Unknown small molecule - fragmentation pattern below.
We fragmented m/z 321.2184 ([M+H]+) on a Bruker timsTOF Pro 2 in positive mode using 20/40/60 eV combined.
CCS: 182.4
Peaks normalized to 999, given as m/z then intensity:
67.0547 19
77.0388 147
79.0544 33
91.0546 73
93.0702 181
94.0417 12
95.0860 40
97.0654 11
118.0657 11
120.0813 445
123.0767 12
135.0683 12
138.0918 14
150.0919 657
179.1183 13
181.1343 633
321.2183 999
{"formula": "C18H28N2O3", "smiles": "Cc1c(CN(C)C(=O)CCC2CCOCC2)ncc(C)c1OC"}
